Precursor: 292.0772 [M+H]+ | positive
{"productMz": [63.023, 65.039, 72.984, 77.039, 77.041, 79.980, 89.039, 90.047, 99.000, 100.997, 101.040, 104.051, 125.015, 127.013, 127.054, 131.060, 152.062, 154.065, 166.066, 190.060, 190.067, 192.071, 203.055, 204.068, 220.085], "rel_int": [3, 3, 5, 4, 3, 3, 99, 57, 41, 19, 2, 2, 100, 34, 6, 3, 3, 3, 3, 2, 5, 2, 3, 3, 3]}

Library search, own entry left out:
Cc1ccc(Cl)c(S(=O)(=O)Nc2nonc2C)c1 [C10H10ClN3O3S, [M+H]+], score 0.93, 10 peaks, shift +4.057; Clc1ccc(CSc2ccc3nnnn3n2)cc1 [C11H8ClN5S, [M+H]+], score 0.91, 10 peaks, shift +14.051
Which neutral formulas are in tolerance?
C12H18ClNO3S (+1.1 ppm), C13H11ClFN5 (+4.2 ppm), C6H19ClN5O2PS (+4.7 ppm); 47 CHNOPSFCl formulas within 10 ppm
Composition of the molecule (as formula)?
C12H18ClNO3S
Q: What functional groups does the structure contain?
alcohol, sulfonamide, benzene ring, aryl chloride
Structure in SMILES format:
C(C)C(CCO)NS(=O)(=O)c1cccc(Cl)c1C
Instrument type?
Bruker timsTOF Pro 2
Energy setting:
60 eV
CCS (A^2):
159.0
